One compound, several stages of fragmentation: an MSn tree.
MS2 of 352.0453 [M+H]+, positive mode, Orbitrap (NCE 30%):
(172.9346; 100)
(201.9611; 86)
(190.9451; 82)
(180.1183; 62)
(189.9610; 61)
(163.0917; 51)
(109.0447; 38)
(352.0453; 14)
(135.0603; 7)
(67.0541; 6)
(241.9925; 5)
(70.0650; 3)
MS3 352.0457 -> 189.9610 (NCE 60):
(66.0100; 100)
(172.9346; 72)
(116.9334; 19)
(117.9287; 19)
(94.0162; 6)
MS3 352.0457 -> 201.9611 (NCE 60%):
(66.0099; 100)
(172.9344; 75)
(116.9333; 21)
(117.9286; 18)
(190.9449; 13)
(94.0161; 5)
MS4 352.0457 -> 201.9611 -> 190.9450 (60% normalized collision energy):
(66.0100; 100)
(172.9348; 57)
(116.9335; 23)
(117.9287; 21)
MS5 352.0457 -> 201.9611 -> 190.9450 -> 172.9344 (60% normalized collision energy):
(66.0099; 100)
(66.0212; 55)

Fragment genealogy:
C15H16BrFN3O+ -(C11H11F)-> C4H5BrN3O+
C15H16BrFN3O+ -(C10H11F)-> C5H5BrN3O+
formula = C15H15BrFN3O
smiles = c1ccc(CC2CCCN2C(=O)c2[nH]ncc2Br)cc1F
